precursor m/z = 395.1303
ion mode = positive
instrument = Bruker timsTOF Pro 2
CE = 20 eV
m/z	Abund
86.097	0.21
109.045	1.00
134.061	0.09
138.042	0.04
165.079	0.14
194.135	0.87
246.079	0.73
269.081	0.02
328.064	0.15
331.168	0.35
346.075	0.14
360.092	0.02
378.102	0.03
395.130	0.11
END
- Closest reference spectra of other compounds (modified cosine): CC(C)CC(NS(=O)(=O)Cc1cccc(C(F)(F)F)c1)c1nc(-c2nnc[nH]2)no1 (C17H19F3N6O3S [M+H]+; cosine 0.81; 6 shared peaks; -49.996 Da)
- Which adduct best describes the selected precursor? [M+H]+
- Formula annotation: C16H19FN6O3S
- Structural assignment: CC(C)CC(NS(=O)(=O)Cc1ccccc1F)c1nc(-c2nnc[nH]2)no1
- Known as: 1-(2-fluorophenyl)-N-{3-methyl-1-[3-(4H-1,2,4-triazol-3-yl)-1,2,4-oxadiazol-5-yl]butyl}methanesulfonamide
